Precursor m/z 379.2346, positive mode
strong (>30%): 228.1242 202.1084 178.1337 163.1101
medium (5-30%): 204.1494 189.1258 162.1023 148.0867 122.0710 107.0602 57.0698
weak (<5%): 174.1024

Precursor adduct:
[M+H]+
MolecularFormula:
C20H26N8
Annotate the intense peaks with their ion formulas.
202.1084 C10H12N5+; 178.1337 C10H16N3+; 163.1101 C9H13N3+
Resolved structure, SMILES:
Cc1ccn(-c2ccc(N3CCN(c4ccc(C(C)(C)C)nn4)CC3)nn2)n1
Instrument:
Orbitrap ID-X
Collision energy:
NCE 60
